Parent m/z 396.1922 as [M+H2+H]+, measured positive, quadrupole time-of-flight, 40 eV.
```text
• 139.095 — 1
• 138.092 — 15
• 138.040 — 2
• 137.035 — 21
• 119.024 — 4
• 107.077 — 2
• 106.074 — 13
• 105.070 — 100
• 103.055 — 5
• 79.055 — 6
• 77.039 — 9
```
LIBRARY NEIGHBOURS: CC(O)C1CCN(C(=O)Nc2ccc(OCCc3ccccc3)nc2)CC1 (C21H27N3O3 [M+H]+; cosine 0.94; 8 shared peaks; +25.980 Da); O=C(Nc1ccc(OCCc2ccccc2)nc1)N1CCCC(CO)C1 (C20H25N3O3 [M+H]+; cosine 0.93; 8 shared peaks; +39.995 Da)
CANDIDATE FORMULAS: C22H23N3O4 (+1.1 ppm), C17H26F3N3O2S (-1.3 ppm), C18H27F3NO3P (+3.1 ppm), C21H28ClNO4 (-3.6 ppm), C19H27N3O4S (-7.5 ppm); 99 CHNOPSFCl formulas within 10 ppm
FORMULA: C22H23N3O4
SMILES: O=C(Nc1ccc(OCCc2ccccc2)nc1)N1CCOC(c2ccco2)C1
